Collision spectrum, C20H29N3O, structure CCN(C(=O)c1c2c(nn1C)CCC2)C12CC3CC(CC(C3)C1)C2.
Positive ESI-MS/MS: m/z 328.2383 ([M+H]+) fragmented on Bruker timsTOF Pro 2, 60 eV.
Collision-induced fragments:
194.1296 235
192.1140 324
149.0722 343
135.1177 999
123.0925 759
107.0861 414
93.0705 567
79.0549 341
